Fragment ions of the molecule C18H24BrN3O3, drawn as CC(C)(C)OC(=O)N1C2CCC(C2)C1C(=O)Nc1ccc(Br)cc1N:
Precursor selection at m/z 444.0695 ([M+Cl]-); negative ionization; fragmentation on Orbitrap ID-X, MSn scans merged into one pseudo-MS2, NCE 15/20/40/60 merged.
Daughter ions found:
M [5-30%]: 194.955, 207.963, 210.950, 219.950, 259.981, 274.968, 288.013, 316.007, 444.067
S [>30%]: 78.918 [Br-], 290.028, 334.018, 408.091
